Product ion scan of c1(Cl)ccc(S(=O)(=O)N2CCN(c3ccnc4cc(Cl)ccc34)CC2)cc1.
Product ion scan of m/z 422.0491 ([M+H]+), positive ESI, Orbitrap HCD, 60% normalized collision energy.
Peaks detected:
191.0372:100, 205.0530:75, 246.0796:65, 203.0373:14, 177.0342:13, 192.0450:13, 190.0293:9, 217.0531:8, 218.0608:8, 219.0687:5, 164.0262:5, 163.0185:4, 170.0840:4, 156.0682:3, 247.0874:3, 189.0216:3
